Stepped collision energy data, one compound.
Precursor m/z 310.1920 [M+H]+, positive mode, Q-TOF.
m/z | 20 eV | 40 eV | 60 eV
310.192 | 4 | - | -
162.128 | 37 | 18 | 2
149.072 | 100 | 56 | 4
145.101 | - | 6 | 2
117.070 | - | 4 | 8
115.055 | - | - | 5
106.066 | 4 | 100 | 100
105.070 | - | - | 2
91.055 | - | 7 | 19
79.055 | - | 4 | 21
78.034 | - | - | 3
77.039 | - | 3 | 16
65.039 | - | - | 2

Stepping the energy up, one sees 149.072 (C8H9N2O+) lose its lead to 106.066 (C7H8N+).
Annotated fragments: 162.128 C11H16N+; 149.072 C8H9N2O+; 106.066 C7H8N+; 91.055 C7H7+; 79.055 C6H7+; 77.039 C6H5+. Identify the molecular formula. C19H23N3O. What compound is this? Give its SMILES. Cc1cccnc1CNC(=O)N1CCC(Cc2ccccc2)C1. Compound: 3-benzyl-N-[(3-methylpyridin-2-yl)methyl]pyrrolidine-1-carboxamide.
